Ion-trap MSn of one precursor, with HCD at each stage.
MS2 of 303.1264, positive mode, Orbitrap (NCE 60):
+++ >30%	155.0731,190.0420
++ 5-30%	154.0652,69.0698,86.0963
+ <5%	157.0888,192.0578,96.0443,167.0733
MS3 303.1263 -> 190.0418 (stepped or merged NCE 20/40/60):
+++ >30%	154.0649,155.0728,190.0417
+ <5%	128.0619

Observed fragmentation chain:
C17H20ClN2O+ -(C6H11NO)-> C11H9ClN+
1. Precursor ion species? [M+H]+
2. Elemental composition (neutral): C17H19ClN2O
3. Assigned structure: C1CCC(NC(=O)Cc2cccn2-c2ccc(Cl)cc2)C1
